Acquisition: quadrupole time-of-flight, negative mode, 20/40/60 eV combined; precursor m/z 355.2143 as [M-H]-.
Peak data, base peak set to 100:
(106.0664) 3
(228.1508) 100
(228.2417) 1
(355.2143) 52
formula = C20H28N4O2
fragments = 228.1508 C14H18N3-, 106.0664 C7H8N-
smiles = Cc1cccc(-n2nc(C(C)(C)C)cc2NC(=O)NC2CCOCC2)c1
name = 3-[3-tert-butyl-1-(3-methylphenyl)-1H-pyrazol-5-yl]-1-(oxan-4-yl)urea
